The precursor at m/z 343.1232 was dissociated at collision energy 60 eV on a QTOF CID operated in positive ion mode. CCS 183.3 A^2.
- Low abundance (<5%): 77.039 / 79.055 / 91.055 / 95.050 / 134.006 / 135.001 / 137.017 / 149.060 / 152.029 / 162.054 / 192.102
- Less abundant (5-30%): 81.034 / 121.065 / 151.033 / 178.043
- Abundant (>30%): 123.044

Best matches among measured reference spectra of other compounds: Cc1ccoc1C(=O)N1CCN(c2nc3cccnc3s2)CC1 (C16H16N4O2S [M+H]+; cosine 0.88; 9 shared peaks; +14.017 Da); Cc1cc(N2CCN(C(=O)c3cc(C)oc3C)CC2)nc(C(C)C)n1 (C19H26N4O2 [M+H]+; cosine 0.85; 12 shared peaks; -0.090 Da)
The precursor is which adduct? [M+H]+
Formula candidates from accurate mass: C17H18N4O2S (+2.6 ppm), C12H16F2N8S (-8.0 ppm), C13H22Cl2F2N4 (-8.9 ppm), C16H17F3N2O3 (-9.4 ppm), C7H19F4N6O3P (-9.7 ppm); 79 CHNOPSFCl formulas within 10 ppm
Give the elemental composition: C17H18N4O2S
Determine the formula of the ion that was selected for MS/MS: C17H19N4O2S+
Which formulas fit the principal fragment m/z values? 192.102 C11H14NO2+; 178.043 C8H8N3S+; 149.060 C9H9O2+; 123.044 C7H7O2+; 95.050 C6H7O+; 81.034 C5H5O+; 77.039 C6H5+
Functional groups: amide, piperazine, furan, thiophene, pyrimidine
SMILES: Cc1cc(C(=O)N2CCN(c3ncnc4ccsc34)CC2)c(C)o1
What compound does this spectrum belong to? 1-(2,5-dimethylfuran-3-carbonyl)-4-{thieno[3,2-d]pyrimidin-4-yl}piperazine
